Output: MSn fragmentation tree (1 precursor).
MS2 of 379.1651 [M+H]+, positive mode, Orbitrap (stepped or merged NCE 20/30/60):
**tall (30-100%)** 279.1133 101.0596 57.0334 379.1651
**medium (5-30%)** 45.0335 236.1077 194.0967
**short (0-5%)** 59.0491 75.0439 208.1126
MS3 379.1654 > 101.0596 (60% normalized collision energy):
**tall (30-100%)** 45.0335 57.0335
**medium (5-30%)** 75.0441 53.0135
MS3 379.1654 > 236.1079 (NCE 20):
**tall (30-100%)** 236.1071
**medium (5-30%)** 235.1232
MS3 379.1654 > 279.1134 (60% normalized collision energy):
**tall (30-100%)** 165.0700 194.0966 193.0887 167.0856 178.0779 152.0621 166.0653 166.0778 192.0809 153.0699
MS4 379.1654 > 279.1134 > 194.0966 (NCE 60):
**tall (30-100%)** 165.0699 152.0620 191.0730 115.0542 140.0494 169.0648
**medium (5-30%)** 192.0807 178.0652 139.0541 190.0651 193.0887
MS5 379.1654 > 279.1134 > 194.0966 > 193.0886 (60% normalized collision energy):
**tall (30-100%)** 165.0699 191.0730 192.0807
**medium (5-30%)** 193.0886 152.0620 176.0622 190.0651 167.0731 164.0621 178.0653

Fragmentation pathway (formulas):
C22H23N2O4+ -(C17H14N2O2)-> C5H9O2+
C22H23N2O4+ -(C5H8O2)-> C17H15N2O2+
State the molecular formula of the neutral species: C22H22N2O4
Proposed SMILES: O=c1nc(OCC2COCCO2)cc2n1CCc1cc(C#CC3CC3)ccc1-2
